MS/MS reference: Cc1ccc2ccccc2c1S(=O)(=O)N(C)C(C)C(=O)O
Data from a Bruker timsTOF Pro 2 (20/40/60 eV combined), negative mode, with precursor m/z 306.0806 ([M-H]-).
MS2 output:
141.0713   87
205.0332   100
234.0598   24
306.0808   8
